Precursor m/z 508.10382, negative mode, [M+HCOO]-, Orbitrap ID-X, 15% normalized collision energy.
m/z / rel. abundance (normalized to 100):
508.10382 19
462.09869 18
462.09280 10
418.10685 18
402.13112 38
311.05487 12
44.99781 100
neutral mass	463.1061
precursor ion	C25H20BFNO7S-
fragments	462.09869 C24H18BFNO5S-; 402.13112 C23H18BFNO4-
neutral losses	CH2O2 (formic acid from the adduct) to 462.09869
formula	C24H19BFNO5S
rdbe	16
groups	imide, thioether, benzene ring, aryl fluoride
smiles	c1(COc2ccc(C=C3SC(=O)N(Cc4ccc(F)cc4)C3=O)cc2)cccc(B(O)O)c1
